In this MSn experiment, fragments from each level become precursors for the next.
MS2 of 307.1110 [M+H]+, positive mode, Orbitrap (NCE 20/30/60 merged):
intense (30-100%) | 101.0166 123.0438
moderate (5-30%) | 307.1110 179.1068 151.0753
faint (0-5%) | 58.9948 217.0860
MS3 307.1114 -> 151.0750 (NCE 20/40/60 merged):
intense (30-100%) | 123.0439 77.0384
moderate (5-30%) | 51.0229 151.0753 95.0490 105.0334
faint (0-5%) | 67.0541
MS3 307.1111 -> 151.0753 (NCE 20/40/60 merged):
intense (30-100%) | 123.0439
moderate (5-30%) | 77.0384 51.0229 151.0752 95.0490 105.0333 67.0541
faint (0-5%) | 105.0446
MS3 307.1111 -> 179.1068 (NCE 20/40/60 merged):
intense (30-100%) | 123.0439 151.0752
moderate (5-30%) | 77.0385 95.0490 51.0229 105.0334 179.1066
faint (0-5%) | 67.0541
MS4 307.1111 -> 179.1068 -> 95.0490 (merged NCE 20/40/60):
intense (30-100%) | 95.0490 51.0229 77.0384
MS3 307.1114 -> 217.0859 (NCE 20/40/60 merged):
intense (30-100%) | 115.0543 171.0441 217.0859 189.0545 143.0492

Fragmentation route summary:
C15H19N2O3S+ -(C6H8N2OS)-> C9H11O2+
C15H19N2O3S+ -(C6H8N2OS)-> C9H11O2+
C15H19N2O3S+ -(C4H4N2OS)-> C11H15O2+
{"formula": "C15H18N2O3S", "smiles": "CCOc1ccc(CC(=O)Nc2nccs2)cc1OCC"}
